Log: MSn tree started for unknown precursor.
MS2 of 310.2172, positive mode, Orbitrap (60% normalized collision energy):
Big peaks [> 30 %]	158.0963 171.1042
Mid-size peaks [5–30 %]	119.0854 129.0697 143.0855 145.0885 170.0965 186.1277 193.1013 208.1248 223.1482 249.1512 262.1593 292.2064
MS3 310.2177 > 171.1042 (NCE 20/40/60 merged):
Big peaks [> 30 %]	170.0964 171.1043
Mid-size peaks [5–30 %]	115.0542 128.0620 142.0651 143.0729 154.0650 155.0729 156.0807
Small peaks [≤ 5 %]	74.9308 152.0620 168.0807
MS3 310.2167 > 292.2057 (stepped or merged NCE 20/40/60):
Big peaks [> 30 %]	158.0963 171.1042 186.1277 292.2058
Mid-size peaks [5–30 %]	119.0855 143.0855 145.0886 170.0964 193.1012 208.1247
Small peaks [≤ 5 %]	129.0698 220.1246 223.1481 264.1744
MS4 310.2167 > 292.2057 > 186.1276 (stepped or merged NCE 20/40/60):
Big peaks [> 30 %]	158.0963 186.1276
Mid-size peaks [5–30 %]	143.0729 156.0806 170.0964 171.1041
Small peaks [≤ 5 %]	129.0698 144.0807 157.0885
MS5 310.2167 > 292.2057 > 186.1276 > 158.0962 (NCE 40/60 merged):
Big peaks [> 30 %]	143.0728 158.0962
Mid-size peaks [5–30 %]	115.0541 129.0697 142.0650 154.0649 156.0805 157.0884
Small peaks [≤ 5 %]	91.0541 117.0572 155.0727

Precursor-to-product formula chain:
C21H28NO+ -(C9H15O)-> C12H13N+
C21H28NO+ -(H2O)-> C21H26N+ -(C8H10)-> C13H16N+ -(C2H4)-> C11H12N+
{"adduct": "[M+H]+", "formula": "C21H27NO", "smiles": "Cc1cc(C)cc(C(O)(c2cc(C)cc(C)c2)C2CCCN2)c1"}
